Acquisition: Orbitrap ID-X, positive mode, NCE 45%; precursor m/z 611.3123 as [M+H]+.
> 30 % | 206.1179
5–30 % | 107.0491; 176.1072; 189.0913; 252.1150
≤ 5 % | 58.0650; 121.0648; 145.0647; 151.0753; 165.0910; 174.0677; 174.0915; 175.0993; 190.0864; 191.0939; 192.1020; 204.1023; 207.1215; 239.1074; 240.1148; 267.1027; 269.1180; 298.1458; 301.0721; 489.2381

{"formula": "C37H42N2O6", "name": "Liensinine", "smiles": "COc1cc2c(cc1OC)C(Cc1ccc(O)c(Oc3cc4c(cc3OC)CCN(C)C4Cc3ccc(O)cc3)c1)N(C)CC2", "main_family": "Nelumbonaceae"}
